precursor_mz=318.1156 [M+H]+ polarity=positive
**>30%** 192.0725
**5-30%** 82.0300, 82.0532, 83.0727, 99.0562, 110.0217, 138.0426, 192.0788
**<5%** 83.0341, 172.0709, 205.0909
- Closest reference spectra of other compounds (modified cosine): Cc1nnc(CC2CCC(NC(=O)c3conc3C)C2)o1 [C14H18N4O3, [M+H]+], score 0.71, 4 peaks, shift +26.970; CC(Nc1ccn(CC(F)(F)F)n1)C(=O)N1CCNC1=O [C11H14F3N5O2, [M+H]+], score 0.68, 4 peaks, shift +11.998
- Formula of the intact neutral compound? C12H14F3N5O2
- Major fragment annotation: 192.0725 C7H9F3N3+; 99.0562 C4H7N2O+; 82.0532 C4H6N2+
- Which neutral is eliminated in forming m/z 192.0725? C5H6N2O2
- Tentative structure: Cc1cc(NC(=O)C(C)Nc2cnn(CC(F)(F)F)c2)on1
- MS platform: Bruker timsTOF Pro 2
- CE: 40 eV
- Collision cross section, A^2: 169.4
